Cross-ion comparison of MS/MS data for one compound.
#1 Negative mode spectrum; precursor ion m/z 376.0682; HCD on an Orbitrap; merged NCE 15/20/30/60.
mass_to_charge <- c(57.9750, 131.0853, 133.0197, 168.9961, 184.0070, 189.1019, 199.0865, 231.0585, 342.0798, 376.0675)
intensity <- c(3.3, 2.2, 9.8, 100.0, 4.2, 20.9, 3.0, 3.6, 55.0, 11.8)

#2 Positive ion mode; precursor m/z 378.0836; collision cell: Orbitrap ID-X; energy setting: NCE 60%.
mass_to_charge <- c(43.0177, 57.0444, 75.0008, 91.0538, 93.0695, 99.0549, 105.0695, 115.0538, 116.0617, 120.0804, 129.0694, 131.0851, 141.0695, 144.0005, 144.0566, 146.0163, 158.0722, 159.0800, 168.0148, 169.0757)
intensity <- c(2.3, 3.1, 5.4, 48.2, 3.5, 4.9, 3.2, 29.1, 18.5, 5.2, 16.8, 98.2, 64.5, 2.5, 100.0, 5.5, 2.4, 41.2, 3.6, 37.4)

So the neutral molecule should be 377.0755 from 376.0682 as [M-H]-, 377.0763 from 378.0836 as [M+H]+.
FORMULA	C18H17ClFN3OS
FRAGMENTS	from the [M-H]- precursor, 189.1019 C11H13N2O-; 57.9750 CNS-
CLASS	Halobenzenes
SMILES	Cc1ccc(C2CC2C(=O)NNC(=S)Nc2ccc(F)c(Cl)c2)cc1
